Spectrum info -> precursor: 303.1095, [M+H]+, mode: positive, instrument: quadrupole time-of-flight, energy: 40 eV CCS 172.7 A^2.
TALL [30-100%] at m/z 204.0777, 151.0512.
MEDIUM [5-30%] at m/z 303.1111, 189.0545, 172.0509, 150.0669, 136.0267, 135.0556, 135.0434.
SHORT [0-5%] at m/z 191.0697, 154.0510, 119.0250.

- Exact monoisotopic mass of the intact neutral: 302.1015
- What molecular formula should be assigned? C14H14N4O4
- Deduced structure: COc1ccc(-c2noc(CCN3C(=O)CCC3=O)n2)cn1
- What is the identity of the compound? 1-{2-[3-(6-methoxypyridin-3-yl)-1,2,4-oxadiazol-5-yl]ethyl}pyrrolidine-2,5-dione
